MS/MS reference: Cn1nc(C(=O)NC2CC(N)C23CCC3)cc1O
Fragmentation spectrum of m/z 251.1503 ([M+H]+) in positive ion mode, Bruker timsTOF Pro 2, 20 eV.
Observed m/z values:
S (> 30 %): 251.1505; 125.0351; 110.0968 | M (5–30 %): 234.1247; 216.1142; 233.1390; 142.0609; 93.0700
